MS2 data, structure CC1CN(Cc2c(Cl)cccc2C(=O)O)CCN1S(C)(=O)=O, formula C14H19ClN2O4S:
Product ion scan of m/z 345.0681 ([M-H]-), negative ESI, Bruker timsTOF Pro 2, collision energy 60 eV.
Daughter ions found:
strong (>30%): 78.9735 78.9861 93.9978
medium (5-30%): 63.9633 76.9701 77.9787 120.0117 134.0268
weak (<5%): 116.0490
Ion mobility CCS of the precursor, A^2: 174.8
